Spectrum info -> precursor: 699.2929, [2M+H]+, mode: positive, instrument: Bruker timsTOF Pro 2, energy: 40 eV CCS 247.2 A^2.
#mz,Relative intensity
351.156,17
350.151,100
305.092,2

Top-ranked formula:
C20H19N3O3
Assign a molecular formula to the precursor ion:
C40H39N6O6+
Unsaturation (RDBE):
13
Structural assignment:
CN(C)C(=O)c1cccc(NC(=O)Cn2ccc(=O)c3ccccc32)c1
